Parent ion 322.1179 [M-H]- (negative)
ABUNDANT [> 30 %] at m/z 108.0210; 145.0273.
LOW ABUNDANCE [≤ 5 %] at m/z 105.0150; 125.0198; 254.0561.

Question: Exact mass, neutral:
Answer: 323.1245
Question: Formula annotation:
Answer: C16H16F3N3O
Question: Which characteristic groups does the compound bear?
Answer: amide, benzene ring, pyrazole, trifluoromethyl
Question: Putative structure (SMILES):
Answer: O=C(Nc1ccnn1C1CCCC1)c1ccc(C(F)(F)F)cc1
Question: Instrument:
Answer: Bruker timsTOF Pro 2
Question: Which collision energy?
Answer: 60 eV
Question: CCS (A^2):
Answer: 174.9
